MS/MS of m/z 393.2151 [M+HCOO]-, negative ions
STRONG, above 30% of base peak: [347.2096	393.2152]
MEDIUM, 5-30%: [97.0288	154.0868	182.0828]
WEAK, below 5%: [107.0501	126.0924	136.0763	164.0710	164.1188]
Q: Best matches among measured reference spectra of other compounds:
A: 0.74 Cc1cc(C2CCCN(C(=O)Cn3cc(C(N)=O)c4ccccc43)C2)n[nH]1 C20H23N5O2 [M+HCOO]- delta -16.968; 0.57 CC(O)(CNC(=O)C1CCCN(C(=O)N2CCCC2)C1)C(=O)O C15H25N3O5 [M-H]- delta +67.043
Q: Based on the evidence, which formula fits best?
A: C18H28N4O3
Q: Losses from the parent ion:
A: CH2O2 (formic acid from the adduct) to 347.2096
Q: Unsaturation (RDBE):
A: 7
Q: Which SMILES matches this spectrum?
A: C1C2CC(C1CNC(=O)Nc1cn(C)nc1C1CCCC1)C(O)C2O
Q: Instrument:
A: Bruker timsTOF Pro 2
Q: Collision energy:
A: 20/40/60 eV combined
Q: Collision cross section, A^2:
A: 200.4
